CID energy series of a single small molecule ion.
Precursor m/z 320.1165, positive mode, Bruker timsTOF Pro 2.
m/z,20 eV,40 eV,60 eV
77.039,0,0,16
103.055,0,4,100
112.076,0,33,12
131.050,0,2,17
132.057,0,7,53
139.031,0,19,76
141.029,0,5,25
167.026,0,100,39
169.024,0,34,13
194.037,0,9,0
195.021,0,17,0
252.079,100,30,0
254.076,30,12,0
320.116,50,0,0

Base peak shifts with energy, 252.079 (C13H15ClNO2+) first, then 103.055 (C8H7+) at the top of the ramp.
Q: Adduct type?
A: [M+H]+
Q: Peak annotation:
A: 252.079 C13H15ClNO2+; 195.021 C10H8ClO2+; 167.026 C9H8ClO+; 139.031 C8H8Cl+; 131.050 C9H7O+; 112.076 C6H10NO+; 103.055 C8H7+; 77.039 C6H5+
Q: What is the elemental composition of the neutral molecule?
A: C16H18ClN3O2
Q: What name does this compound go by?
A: 6-chloro-N-[3-(1H-imidazol-1-yl)propyl]-3,4-dihydro-2H-1-benzopyran-3-carboxamide
Q: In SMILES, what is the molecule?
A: n1ccn(CCCNC(=O)C2COc3ccc(Cl)cc3C2)c1
